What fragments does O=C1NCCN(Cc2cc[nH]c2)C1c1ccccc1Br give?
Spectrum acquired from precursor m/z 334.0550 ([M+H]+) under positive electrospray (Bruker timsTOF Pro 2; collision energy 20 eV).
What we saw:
msms <- data.frame(mz = c(80.0500, 227.0170, 255.0133, 267.0122),
  intensity = c(100, 20, 65, 4))
Collision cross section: 162.1
